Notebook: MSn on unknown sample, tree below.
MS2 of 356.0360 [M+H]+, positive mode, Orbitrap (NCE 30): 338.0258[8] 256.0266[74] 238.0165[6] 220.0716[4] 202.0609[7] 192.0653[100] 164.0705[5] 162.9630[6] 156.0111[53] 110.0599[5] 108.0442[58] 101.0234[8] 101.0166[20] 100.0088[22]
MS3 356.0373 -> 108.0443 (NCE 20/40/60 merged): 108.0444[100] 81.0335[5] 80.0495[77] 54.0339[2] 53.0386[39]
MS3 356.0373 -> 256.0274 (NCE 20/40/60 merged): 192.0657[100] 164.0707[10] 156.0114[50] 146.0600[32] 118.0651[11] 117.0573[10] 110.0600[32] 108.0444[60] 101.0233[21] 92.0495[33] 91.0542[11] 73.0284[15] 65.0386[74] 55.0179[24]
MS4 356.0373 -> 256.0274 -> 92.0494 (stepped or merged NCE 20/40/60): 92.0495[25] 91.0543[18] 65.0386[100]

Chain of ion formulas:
C13H14N3O5S2+ -(C3H4N2S)-> C10H10NO5S+ -(C4H4O5S)-> C6H6N+
What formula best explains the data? C13H13N3O5S2. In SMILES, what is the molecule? O=C(O)CCC(=O)Nc1ccc(S(=O)(=O)Nc2nccs2)cc1. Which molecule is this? succinylsulfathiazole.
